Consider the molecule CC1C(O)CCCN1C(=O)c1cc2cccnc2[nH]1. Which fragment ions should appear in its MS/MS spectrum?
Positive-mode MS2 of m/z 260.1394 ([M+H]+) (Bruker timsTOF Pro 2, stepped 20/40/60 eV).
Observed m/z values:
Tall, over 30%: 145.041 [C8H5N2O+], 117.046 [C7H5N2+], 260.140 [C14H18N3O2+] | Medium, 5 to 30%: 90.035, 98.098 [C6H12N+] | Short, up to 5%: 116.108 [C6H14NO+]
